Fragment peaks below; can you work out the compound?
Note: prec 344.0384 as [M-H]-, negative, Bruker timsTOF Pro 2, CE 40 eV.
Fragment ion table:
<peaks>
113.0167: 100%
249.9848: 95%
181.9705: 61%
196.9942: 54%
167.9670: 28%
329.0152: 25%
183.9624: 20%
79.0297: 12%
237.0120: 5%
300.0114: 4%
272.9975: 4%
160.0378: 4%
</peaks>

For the [M-H]- case the neutral comes to 344.0384 + 1.0073 = 345.0457 Da.
Taking C15H12ClN5OS from the 108 candidates at 10 ppm (+1.6 ppm error, RDBE 12).
Fragments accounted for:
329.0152 C14H8ClN5OS-, loss of a methyl radical (CH3)
249.9848 C10H5ClN3OS-, loss of C5H6N2
183.9624 C7H3ClNOS-, loss of C8H8N4
167.9670 C7H3ClNS-, loss of C8H8N4O
113.0167 C6H6Cl-, loss of C9H5N5OS
ID: Cn1ccnc1Sc1ccc(Cl)cc1NC(=O)c1cnccn1  FORMULA: C15H12ClN5OS
